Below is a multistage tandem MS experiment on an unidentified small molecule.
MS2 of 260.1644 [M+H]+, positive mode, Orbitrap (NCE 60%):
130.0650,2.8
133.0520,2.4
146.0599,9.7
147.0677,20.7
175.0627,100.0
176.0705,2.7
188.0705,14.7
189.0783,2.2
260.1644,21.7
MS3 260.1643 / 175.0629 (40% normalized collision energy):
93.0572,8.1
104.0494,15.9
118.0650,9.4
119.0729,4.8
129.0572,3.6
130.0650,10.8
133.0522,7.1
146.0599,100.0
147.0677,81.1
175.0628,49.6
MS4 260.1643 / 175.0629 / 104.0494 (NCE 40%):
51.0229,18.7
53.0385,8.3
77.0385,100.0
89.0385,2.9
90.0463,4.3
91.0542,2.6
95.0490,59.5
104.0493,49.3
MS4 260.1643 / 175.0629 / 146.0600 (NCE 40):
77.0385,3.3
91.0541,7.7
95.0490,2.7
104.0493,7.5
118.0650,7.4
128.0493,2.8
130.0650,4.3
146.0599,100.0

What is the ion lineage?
C16H22NO2+, minus C6H13 gives C10H9NO2+, minus CHO gives C9H8NO+
{"formula": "C16H21NO2", "class": "Organoheterocyclic compounds / Quinolines and derivatives", "smiles": "CCCCCCCc1[nH]c2ccccc2c(=O)c1O", "name": "2-HEPTYL-3-HYDROXY-4-QUINOLONE"}
